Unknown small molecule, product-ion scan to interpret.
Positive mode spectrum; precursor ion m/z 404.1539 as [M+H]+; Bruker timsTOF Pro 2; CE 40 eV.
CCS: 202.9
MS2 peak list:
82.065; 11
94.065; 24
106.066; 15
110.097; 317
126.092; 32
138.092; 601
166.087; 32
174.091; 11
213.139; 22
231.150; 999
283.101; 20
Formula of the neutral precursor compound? C21H23ClFN3O2
Enter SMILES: CC(C(=O)Nc1ccc(F)cc1Cl)N1CCC(C(=O)Nc2ccccc2)CC1
Q: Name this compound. 1-{1-[(2-chloro-4-fluorophenyl)carbamoyl]ethyl}-N-phenylpiperidine-4-carboxamide
